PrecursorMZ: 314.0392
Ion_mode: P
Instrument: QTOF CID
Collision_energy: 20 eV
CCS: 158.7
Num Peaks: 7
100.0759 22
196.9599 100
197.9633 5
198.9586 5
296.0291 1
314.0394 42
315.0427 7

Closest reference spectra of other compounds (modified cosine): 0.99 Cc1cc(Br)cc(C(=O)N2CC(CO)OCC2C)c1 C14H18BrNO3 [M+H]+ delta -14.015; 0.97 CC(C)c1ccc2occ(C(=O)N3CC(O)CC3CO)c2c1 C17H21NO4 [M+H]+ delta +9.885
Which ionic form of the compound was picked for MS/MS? [M+H]+
Which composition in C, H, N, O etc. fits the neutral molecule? C13H16BrNO3
Canonical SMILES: Cc1ccc(Br)c(C(=O)N2CC(O)CC2CO)c1
